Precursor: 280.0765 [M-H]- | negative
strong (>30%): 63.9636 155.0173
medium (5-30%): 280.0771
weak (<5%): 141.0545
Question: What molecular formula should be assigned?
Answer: C12H15N3O3S
Question: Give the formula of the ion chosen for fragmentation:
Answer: C12H14N3O3S-
Question: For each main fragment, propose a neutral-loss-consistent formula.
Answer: 155.0173 C7H7O2S-, 63.9636 O2S-
Question: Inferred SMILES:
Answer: CCCn1c(O)nnc1S(=O)(=O)Cc1ccccc1
Question: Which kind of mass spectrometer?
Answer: Bruker timsTOF Pro 2
Question: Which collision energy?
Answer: stepped 20/40/60 eV
Question: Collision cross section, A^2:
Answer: 160.4
